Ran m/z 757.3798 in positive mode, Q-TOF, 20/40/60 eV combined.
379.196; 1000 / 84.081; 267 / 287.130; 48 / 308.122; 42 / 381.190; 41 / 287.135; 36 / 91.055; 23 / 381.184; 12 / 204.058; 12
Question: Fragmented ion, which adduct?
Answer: [2M+H]+
Question: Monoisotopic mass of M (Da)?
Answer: 378.1878
Question: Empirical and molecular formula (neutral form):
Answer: C22H26N4S
Question: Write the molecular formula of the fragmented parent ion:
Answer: C44H53N8S2+
Question: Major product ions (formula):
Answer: 379.196 C22H27N4S+; 308.122 C18H18N3S+; 84.081 C5H10N+
Question: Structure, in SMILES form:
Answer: c1ccc(CCSc2nnc(CN3CCCC3)n2Cc2ccccc2)cc1
